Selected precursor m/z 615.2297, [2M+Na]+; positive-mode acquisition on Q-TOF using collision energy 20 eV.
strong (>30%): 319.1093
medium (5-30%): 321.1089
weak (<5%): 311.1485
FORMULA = C14H20N2O3S
PRECURSOR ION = C28H40N4NaO6S2+
RDBE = 6
